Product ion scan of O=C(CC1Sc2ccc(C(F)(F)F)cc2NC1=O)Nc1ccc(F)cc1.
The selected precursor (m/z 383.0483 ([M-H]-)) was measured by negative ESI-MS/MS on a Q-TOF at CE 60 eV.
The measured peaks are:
above 30% of base peak: 144.993	172.004	192.011 [C7H5F3NS-]	201.995 [C8H3F3NS-] | 5-30%: 131.992 [C7H2NS-]	151.998	161.982	181.989 [C8H2F2NS-]	217.990 [C8H3F3NOS-] | below 5%: 177.978	191.002 [C7H4F3NS-]	197.984 [C8H2F2NOS-]
Ion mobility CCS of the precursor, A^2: 181.4
